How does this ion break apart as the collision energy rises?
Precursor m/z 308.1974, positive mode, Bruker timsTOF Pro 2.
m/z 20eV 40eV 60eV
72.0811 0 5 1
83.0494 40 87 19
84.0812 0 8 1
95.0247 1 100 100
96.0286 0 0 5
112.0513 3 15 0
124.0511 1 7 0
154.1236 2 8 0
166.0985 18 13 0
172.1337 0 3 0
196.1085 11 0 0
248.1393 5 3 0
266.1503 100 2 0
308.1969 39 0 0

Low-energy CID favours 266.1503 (C13H20N3O3+), whereas high-energy CID favours 95.0247 (C4H3N2O+).
Precursor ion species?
[M+H]+
Interpreted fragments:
266.1503 C13H20N3O3+; 196.1085 C9H14N3O2+; 166.0985 C8H12N3O+; 95.0247 C4H3N2O+; 83.0494 C5H7O+
Determine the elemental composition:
C16H25N3O3
Molecular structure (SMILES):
CCC1CN(C(=O)c2ccnn2C(C)C)CC2(CCOC2)O1
Name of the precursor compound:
7-ethyl-9-[1-(propan-2-yl)-1H-pyrazole-5-carbonyl]-2,6-dioxa-9-azaspiro[4.5]decane
